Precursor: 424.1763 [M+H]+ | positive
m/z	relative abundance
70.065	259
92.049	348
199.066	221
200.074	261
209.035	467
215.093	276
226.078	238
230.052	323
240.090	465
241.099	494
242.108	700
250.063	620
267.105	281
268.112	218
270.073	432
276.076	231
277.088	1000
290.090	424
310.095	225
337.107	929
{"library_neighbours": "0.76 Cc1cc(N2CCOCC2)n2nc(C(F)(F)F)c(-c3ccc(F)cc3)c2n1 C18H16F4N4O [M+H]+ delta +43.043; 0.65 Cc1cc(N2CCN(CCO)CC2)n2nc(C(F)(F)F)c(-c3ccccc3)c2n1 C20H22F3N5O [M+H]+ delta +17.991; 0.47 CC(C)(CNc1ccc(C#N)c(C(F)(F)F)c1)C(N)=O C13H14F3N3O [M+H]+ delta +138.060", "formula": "C20H21F4N5O", "fragments": "337.107 C16H13F4N4+; 92.049 C6H6N+; 70.065 C4H8N+", "smiles": "C1CN(CCO)CCN1c1cc(C)nc2c(-c3ccc(F)cc3)c(C(F)(F)F)nn12", "name": "2-{4-[3-(4-fluorophenyl)-5-methyl-2-(trifluoromethyl)pyrazolo[1,5-a]pyrimidin-7-yl]piperazin-1-yl}ethan-1-ol", "instrument": "Bruker timsTOF Pro 2", "collision_energy": "60 eV", "ccs": "196.5"}
